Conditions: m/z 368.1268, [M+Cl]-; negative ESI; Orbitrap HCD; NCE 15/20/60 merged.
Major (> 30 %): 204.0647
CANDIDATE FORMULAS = C18H23NO5 (-0.7 ppm), C13H24ClN5O3 (+1.9 ppm), C9H25F2N7S2 (-2.1 ppm), C11H26ClF2N5S (+2.5 ppm), C13H23F4NO4 (+3.2 ppm); 20 CHNOPSFCl formulas within 5 ppm
FORMULA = C18H23NO5
RDBE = 8
GROUPS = lactone; amide; methoxy; benzene ring
NAME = N-(4-methoxyphenyl)-7,7-dimethyl-2-oxo-1,8-dioxaspiro[4.5]decane-4-carboxamide
SMILES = COc1ccc(NC(=O)C2CC(=O)OC23CCOC(C)(C)C3)cc1
